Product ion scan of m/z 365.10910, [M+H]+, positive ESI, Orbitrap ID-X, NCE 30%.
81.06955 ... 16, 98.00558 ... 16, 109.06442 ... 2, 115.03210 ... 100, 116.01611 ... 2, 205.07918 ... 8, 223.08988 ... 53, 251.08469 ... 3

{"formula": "C16H20N4O2S2", "fragments": "223.08988 C11H15N2OS+; 205.07918 C11H13N2S+; 115.03210 C4H7N2S+; 98.00558 C4H4NS+; 81.06955 C6H9+", "smiles": "O=C(NCc1nccs1)C1CCC(C(=O)NCc2nccs2)CC1"}
